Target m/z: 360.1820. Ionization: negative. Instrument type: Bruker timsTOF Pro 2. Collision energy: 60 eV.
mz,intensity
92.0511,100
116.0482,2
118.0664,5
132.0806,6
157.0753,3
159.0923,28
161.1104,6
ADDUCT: [M-H]-
NEUTRAL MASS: 361.1903
CANDIDATE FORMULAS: C15H30F3NO3S (-1.6 ppm), C13H24F5N5O (-2.3 ppm), C21H23N5O (-2.7 ppm), C15H27F4NO4 (+4.6 ppm), C18H24FN5O2 (-5.9 ppm); 44 CHNOPSFCl formulas within 10 ppm
FORMULA: C21H23N5O
FRAGMENTS: 159.0923 C10H11N2-; 157.0753 C10H9N2-; 132.0806 C9H10N-; 118.0664 C8H8N-; 92.0511 C6H6N-
SMILES: Cc1c(NC(=O)N2CCC(Nc3ccccc3)C2)cnn1-c1ccccc1
NAME: N-(5-methyl-1-phenyl-1H-pyrazol-4-yl)-3-(phenylamino)pyrrolidine-1-carboxamide
